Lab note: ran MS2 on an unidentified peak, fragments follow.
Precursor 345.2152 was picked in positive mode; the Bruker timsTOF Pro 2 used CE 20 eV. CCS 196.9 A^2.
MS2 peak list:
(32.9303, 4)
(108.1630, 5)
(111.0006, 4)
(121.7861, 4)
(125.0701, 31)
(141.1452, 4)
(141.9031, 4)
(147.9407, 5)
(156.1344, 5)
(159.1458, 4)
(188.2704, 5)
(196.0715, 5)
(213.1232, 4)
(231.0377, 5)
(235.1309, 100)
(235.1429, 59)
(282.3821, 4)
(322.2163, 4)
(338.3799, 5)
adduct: [M+H]+
neutral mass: 344.2073
precursor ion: C16H25N8O+
fragments: 125.0701 C6H9N2O+
formula: C16H24N8O
rdbe: 9
groups: lactam, secondary amine, pyrazole
smiles: Cc1nn(C)c(C)c1C1C(NCc2nnnn2C2CC2)CC(=O)N1C
